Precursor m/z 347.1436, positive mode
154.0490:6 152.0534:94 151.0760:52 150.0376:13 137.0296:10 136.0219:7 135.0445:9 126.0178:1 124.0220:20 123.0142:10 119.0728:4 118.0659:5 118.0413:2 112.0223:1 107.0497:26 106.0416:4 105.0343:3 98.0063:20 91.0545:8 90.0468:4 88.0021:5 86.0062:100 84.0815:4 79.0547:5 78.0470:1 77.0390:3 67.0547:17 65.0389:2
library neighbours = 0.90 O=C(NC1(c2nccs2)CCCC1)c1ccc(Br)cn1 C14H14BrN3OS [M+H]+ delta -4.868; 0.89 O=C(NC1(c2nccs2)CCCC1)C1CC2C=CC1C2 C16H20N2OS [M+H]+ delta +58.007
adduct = [M+H]+
neutral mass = 346.1351
formula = C18H22N2O3S
rdbe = 9
smiles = COc1ccc(CC(=O)NC2(c3nccs3)CCCC2)cc1OC
instrument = Bruker timsTOF Pro 2
collision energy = 60 eV
ccs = 181.1
